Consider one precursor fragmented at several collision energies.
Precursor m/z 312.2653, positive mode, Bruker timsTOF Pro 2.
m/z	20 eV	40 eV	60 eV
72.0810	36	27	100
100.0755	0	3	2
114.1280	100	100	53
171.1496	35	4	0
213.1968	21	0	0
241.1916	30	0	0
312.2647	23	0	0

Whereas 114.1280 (C7H16N+) is the most intense fragment under gentle conditions, 72.0810 (C4H10N+) prevails under harsh ones.
adduct: [M+H]+
fragments: 241.1916 C13H25N2O2+; 213.1968 C12H25N2O+; 171.1496 C9H19N2O+; 114.1280 C7H16N+; 72.0810 C4H10N+
formula: C17H33N3O2
smiles: CNC(CC(C)(C)C)C(=O)NC(C(=O)N1CCCC1)C(C)C
